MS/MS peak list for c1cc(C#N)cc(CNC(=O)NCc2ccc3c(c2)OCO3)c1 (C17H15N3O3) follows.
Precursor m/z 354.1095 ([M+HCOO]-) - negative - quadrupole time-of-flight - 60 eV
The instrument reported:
102.0352 [100] 116.0515 [6] 121.0295 [6]
CCS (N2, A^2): 187.1
